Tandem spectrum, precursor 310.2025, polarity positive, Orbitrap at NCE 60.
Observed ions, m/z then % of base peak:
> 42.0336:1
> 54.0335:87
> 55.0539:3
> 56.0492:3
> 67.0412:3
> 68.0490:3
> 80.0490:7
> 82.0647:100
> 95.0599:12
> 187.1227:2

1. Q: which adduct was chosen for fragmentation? [M+H]+
2. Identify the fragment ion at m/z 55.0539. C4H7+
3. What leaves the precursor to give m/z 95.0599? C13H17N3
4. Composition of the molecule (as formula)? C18H23N5
5. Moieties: tertiary amine; benzene ring; imidazole; pyrazole
6. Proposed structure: CC(C)c1nc2ccccc2n1C1CN(CCn2cccn2)C1
